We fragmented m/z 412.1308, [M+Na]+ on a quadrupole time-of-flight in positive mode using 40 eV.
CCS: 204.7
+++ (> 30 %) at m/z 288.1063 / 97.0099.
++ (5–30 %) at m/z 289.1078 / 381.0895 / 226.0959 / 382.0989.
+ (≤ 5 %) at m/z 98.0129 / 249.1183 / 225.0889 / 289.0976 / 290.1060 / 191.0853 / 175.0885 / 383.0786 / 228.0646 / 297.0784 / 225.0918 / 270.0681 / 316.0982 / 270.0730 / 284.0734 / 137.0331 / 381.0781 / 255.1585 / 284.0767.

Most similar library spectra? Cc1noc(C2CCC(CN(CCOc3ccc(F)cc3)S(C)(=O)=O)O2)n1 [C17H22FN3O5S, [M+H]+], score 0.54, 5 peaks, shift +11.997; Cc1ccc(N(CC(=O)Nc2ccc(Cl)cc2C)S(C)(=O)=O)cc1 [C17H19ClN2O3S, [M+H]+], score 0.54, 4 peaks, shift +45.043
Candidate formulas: C19H23N3O4S (+1.7 ppm), C13H26Cl2FN5O3 (+4.9 ppm), C16H27N3O4S2 (-7.0 ppm), C18H22F3NO5 (-8.8 ppm); 111 CHNOPSFCl formulas within 10 ppm
Formula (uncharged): C19H23N3O4S
Precursor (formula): C19H23N3NaO4S+
Top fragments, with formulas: 381.0895 C18H18N2NaO4S+; 288.1063 C16H18NO2S+; 97.0099 C5H5S+
Structure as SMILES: CNC(=O)NC(=O)CN1CCc2cc(OC)c(OC)cc2C1c1cccs1
